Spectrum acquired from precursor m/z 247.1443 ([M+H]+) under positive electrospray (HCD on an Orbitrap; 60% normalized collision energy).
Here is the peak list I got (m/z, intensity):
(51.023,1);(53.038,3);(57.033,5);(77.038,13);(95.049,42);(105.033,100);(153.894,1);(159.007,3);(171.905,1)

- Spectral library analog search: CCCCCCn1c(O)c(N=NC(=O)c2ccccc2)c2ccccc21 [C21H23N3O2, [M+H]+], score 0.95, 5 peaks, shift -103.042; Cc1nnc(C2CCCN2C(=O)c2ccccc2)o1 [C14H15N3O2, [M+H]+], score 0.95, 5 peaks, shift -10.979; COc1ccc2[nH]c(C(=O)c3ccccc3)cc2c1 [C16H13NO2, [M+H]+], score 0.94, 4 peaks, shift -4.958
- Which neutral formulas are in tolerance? C14H18N2O2 (+0.8 ppm), C7H18N8S (-2.0 ppm), C11H19FN2O3 (-3.8 ppm), C9H19ClN6 (+4.3 ppm)
- Which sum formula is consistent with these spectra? C14H18N2O2
- Peak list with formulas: 105.033 C7H5O+, 95.049 C6H7O+, 77.038 C6H5+, 57.033 C3H5O+, 53.038 C4H5+
- What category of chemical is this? Benzene and substituted derivatives / Benzoic acids and derivatives
- Functional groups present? amide; benzene ring; piperazine
- Exam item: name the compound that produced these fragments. Sunifiram
- SMILES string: C1CN(C(=O)CC)CCN1C(=O)c1ccccc1
